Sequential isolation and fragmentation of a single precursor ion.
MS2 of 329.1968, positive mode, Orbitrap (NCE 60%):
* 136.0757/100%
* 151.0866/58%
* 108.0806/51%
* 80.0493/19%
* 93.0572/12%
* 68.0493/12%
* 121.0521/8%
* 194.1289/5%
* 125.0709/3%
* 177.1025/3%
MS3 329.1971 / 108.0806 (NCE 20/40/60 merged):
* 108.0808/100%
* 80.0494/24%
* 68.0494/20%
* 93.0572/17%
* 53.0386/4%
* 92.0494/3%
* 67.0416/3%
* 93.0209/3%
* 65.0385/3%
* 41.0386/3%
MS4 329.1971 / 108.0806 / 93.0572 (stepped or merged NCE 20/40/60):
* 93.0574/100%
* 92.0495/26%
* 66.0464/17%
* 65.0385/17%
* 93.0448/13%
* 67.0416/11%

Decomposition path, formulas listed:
C18H25N4O2+, minus C11H15N3O2 gives C7H10N+, minus CH3 gives C6H7N+
Question: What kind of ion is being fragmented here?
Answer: [M+H]+
Question: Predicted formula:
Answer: C18H24N4O2
Question: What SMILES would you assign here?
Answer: COc1ccnc(N2CCN(C(=O)c3cc[nH]c3C(C)C)CC2)c1
